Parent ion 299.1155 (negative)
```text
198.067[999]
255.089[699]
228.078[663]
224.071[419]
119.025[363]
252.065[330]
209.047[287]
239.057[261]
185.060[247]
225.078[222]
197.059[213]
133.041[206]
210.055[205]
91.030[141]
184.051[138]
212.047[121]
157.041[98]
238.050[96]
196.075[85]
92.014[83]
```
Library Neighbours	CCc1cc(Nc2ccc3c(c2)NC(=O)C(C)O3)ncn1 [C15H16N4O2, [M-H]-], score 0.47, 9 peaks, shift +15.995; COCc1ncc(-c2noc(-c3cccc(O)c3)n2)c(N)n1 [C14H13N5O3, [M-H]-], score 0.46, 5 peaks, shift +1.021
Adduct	[M-H]-
Formula	C15H16N4O3
Precursor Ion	C15H15N4O3-
Fragments	255.089 C13H11N4O2-; 239.057 C12H7N4O2-; 225.078 C12H9N4O-; 209.047 C11H5N4O-; 119.025 C6H3N2O-
Smiles	COCc1nc(C)cc(Nc2ccc3c(c2)oc(=O)n3C)n1
Instrument	Bruker timsTOF Pro 2
Collision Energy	60 eV
Ccs	174.4
